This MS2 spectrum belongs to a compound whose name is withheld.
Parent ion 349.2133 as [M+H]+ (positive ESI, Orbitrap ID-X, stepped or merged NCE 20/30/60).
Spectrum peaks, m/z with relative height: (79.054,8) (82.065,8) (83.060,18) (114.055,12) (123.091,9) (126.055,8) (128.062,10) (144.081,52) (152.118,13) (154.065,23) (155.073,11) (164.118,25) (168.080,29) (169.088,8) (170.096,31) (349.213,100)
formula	C20H24N6
smiles	Cn1ccnc1C1CCN(Cc2nnn(-c3ccccc3)c2C2CC2)C1
